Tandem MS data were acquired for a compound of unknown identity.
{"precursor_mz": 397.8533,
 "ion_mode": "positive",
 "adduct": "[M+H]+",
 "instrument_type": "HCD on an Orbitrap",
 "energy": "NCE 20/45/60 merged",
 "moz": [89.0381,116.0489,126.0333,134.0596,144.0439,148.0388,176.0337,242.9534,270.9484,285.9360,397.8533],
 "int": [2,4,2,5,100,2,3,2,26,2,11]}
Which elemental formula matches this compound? C9H5I2NO. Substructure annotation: phenol, benzene ring, pyridine. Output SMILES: Oc1c(I)cc(I)c2cccnc12. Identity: iodoquinol.
